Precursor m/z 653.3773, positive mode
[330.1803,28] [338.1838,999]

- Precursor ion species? [2M+Na]+
- Anyone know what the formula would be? C18H25N3O2
- Fragment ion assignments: 338.1838 C18H25N3NaO2+
- Candidate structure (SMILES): n1(C)c(=O)cc(CN(C)c2ccc(C(C)(C)C)cc2)n(C)c1=O
- MS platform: Bruker timsTOF Pro 2
- Collision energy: stepped 20/40/60 eV
- Collision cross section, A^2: 259.8
